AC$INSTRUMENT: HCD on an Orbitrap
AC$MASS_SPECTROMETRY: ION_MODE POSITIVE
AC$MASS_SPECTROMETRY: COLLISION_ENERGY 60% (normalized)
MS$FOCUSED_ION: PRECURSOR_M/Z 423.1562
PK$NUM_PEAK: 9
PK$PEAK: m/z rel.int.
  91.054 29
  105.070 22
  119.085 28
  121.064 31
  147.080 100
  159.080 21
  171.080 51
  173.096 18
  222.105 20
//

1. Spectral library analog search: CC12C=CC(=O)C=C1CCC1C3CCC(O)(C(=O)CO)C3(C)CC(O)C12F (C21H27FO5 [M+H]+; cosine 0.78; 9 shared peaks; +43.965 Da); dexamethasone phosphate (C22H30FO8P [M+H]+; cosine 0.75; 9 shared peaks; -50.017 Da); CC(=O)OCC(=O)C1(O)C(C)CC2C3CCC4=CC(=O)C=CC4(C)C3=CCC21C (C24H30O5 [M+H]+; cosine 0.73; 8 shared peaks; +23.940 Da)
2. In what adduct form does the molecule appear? [M+H-H2O]+
3. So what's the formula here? C21H29O8P
4. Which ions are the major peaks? 222.105 C16H14O+, 171.080 C12H11O+, 159.080 C11H11O+, 147.080 C10H11O+, 121.064 C8H9O+, 119.085 C9H11+, 105.070 C8H9+, 91.054 C7H7+
5. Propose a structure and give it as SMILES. CC12C=CC(=O)C=C1CCC1C2C(O)CC2(C)C1CCC2(O)C(=O)COP(=O)(O)O
6. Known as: Prednisolone phosphate
